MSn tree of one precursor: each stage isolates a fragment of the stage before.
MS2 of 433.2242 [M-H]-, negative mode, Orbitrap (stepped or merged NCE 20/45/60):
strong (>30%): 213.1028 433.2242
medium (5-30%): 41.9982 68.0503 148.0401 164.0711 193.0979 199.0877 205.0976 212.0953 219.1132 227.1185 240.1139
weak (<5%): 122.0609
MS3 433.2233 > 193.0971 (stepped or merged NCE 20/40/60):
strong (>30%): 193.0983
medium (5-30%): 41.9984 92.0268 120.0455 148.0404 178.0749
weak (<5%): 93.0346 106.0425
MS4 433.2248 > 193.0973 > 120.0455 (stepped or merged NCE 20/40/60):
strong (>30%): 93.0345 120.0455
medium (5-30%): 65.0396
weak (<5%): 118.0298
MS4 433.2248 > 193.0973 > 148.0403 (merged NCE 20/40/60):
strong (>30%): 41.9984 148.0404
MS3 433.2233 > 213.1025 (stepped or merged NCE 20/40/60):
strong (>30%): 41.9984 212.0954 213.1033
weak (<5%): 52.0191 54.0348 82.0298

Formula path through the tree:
C25H29N4O3- -(C15H16N2O)-> C10H13N2O2- -(C3H7NO)-> C7H6NO-
C25H29N4O3- -(C15H16N2O)-> C10H13N2O2- -(C2H7N)-> C8H6NO2-
C25H29N4O3- -(C12H16N2O2)-> C13H13N2O-
Give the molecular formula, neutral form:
C25H30N4O3
Structure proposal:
COc1cccc(CNC(=O)CN2CCC3(CC2)N=C(c2ccc(C)c(C)c2)C(=O)N3)c1
